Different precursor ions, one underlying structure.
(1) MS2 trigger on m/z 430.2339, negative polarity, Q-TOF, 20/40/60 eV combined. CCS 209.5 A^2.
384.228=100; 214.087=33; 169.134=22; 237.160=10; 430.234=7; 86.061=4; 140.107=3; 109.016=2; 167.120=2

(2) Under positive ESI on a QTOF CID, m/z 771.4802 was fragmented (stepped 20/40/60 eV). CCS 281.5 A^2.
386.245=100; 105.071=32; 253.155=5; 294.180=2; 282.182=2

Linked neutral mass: 385.2357 from 430.2339 as [M+HCOO]-, 385.2365 from 771.4802 as [2M+H]+
1. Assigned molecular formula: C22H31N3O3
2. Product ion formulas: from the [M+HCOO]- precursor, 384.228 C22H30N3O3-; 237.160 C13H21N2O2-; 214.087 C13H12NO2-; 169.134 C9H17N2O-; 86.061 C4H8NO-
3. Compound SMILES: Cc1ccc(CN2CC(C(=O)N3CCC(NC(=O)C(C)C)CC3)CC2=O)cc1
4. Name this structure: 2-methyl-N-(1-{1-[(4-methylphenyl)methyl]-5-oxopyrrolidine-3-carbonyl}piperidin-4-yl)propanamide
